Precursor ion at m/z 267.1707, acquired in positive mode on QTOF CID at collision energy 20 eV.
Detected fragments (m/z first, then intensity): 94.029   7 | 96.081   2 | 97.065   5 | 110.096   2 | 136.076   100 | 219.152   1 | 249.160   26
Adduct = [M+H]+
Formula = C14H22N2O3
Groups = amide; alcohol
Smiles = CC(C)n1cccc1C(=O)NCC1(O)CCOCC1
